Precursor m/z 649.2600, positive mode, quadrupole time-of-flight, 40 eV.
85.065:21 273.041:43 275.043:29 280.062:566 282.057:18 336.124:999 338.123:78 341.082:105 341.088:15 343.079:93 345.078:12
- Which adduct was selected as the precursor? [2M+Na]+
- What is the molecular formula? C15H23NO4S
- Major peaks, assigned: 336.124 C15H23NNaO4S+, 280.062 C11H15NNaO4S+
- Detected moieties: amide; sulfone; benzene ring
- In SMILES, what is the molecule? O(CC(=O)NCCS(=O)(=O)C(C)(C)C)c1ccc(C)cc1
